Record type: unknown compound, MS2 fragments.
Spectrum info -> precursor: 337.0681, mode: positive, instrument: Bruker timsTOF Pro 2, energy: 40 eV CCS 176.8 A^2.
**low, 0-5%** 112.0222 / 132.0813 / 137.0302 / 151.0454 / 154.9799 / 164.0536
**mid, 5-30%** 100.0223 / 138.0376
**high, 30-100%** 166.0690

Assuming [M+H]+, what neutral mass results? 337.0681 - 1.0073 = 336.0608 Da.
Mass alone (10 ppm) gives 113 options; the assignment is C15H16N2O3S2, error +1.8 ppm, RDBE 9.
Main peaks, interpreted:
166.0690 C9H12NS+, loss of C6H5NO3S
138.0376 C7H8NS+, loss of C8H9NO3S
112.0222 C5H6NS+, loss of C10H11NO3S
100.0223 C4H6NS+, loss of C11H11NO3S
Substructures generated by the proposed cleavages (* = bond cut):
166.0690 *C1(c2nc(C)cs2)CCCC1
100.0223 *c1nc(C)cs1
Note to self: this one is Cc1csc(C2(NC(=O)c3ccc(C(=O)O)s3)CCCC2)n1, C15H16N2O3S2.
